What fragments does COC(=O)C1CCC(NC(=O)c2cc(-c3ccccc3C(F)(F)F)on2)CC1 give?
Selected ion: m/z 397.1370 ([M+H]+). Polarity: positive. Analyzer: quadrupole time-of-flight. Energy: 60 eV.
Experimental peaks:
- tall (>30%): 81.0699 [C6H9+],173.0215,240.0271 [C11H5F3NO2+]
- medium (5-30%): 79.0542 [C6H7+],134.0402,145.0264 [C7H4F3+],164.0312 [C9H4F2N+],184.0371 [C9H5F3N+]
